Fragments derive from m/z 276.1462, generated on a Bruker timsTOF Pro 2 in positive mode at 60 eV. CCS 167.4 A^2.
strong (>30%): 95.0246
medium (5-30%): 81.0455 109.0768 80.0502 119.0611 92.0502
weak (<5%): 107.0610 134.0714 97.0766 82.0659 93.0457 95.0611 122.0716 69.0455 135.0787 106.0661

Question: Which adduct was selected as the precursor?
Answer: [M+H]+
Question: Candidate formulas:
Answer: C13H17N5O2 (+2.5 ppm), C13H25NOS2 (+4.2 ppm), C8H18ClN9 (+5.6 ppm), C8H17F4N5O (+7.3 ppm); 12 CHNOPSFCl formulas within 10 ppm
Question: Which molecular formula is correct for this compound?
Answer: C13H17N5O2
Question: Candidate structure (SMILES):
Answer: CCn1cc(C2OCCC2NC(=O)c2cc[nH]n2)cn1
